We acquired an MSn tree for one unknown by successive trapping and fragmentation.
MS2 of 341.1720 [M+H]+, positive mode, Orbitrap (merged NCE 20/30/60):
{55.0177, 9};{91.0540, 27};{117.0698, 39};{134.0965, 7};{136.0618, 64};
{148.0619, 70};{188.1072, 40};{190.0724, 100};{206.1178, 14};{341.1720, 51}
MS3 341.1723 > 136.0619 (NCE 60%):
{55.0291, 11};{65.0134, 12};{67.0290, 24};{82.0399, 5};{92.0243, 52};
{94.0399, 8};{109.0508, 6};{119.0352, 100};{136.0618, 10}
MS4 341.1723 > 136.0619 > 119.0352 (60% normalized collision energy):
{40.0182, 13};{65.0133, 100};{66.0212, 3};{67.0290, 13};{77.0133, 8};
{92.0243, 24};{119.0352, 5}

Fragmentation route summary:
C17H21N6O2+ -(C12H15NO2)-> C5H6N5+ -(H3N)-> C5H3N4+
Q: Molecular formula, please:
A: C17H20N6O2
Q: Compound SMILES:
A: O=C(CCNc1ncnc2nc[nH]c12)NC(CO)Cc1ccccc1
